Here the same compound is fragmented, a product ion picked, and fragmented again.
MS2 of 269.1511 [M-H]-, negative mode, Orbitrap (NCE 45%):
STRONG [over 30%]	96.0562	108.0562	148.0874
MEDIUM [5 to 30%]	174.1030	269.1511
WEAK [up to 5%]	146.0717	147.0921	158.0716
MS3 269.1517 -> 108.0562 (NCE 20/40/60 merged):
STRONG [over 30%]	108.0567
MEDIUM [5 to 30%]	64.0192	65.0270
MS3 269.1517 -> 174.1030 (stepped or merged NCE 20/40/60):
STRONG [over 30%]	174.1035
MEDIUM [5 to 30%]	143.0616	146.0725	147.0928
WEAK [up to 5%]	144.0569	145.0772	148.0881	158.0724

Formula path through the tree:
C14H17N6- -(C9H11N3)-> C5H6N3-
C14H17N6- -(C4H5N3)-> C10H12N3-
- Which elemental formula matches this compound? C14H18N6
- What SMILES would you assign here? Cc1nc(C2CN(c3ncnc4c3CCCC4)C2)n[nH]1
